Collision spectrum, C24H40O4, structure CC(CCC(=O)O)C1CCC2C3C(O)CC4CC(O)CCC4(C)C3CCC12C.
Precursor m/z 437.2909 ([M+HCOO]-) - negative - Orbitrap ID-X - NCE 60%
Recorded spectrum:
strong (>30%): 44.998 [CHO2-] 391.284 [C24H39O4-]
medium (5-30%): 373.274 [C24H37O3-]
weak (<5%): 409.295
